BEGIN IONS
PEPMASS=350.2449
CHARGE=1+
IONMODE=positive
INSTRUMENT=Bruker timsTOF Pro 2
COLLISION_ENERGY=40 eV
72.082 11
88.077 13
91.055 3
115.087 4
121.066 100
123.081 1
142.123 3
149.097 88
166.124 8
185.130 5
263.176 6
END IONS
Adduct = [M+H]+
Neutral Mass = 349.2365
Precursor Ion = C19H32N3O3+
Fragments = 263.176 C15H23N2O2+; 185.130 C9H17N2O2+; 166.124 C10H16NO+; 149.097 C10H13O+; 121.066 C8H9O+; 115.087 C5H11N2O+; 88.077 C4H10NO+; 72.082 C4H10N+
Neutral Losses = C4H9NO (morpholine) to 263.176
Diagnostic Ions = 91.055 = benzyl/tropylium
Formula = C19H31N3O3
Rdbe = 6
Groups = methoxy, tertiary amine, urea, benzene ring, morpholine
Smiles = COc1cccc(CC(C)NC(=O)NCC(C)(C)N2CCOCC2)c1
